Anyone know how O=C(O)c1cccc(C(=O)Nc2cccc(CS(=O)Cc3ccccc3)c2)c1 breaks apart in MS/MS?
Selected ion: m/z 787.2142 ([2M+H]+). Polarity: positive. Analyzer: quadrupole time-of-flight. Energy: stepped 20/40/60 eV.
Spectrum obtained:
#MZ|I(rel) (%)|assignment
91.0549|11|C7H7+
149.0241|12|C8H5O3+
254.0820|79|C15H12NO3+
344.1282|29|
376.1011|11|C22H18NO3S+
394.1115|100|C22H20NO4S+
Collision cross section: 268.7
